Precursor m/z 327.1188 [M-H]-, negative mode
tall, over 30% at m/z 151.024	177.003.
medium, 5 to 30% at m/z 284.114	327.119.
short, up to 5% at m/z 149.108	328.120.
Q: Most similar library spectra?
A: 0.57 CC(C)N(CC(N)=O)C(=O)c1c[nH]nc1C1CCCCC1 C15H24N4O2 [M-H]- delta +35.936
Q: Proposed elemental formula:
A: C13H15F3N6O
Q: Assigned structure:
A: O=C(Nc1nnc(C(F)(F)F)[nH]1)c1cc(C2CCCCC2)n[nH]1
Q: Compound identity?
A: 3-cyclohexyl-N-[5-(trifluoromethyl)-4H-1,2,4-triazol-3-yl]-1H-pyrazole-5-carboxamide
Q: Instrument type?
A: Bruker timsTOF Pro 2
Q: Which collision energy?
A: 40 eV
Q: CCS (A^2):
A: 176.6
